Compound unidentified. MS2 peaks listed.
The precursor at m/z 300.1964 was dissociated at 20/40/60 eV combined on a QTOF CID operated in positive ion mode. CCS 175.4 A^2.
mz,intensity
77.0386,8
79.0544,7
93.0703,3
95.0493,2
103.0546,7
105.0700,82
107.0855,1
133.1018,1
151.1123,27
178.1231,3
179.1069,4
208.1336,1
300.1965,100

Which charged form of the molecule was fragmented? [M+H]+. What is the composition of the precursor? C19H26NO2+. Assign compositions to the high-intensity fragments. 179.1069 C11H15O2+; 178.1231 C11H16NO+; 151.1123 C10H15O+; 105.0700 C8H9+; 103.0546 C8H7+; 93.0703 C7H9+; 79.0544 C6H7+; 77.0386 C6H5+. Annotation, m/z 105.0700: C8H9+. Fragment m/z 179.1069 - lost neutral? C8H11N. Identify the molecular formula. C19H25NO2. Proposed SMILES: Cc1ccccc1CNC(=O)C12CC3CC(CC(O)(C3)C1)C2. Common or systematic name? 3-hydroxy-N-[(2-methylphenyl)methyl]adamantane-1-carboxamide.
